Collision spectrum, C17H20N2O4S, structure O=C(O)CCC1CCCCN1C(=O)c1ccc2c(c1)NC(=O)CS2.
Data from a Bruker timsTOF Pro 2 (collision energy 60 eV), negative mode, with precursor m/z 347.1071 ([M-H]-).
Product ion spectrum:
94.9956 37
120.9989 22
122.0073 100
130.0309 6
131.0381 9
133.0000 7
134.0077 8
135.0153 8
136.0227 7
163.0087 6
164.0175 43
177.0258 7
178.0205 4
187.0510 5
191.0285 6
219.0235 3
231.0597 6
270.1382 5
273.1068 6
275.1216 7
CCS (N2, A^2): 180.8
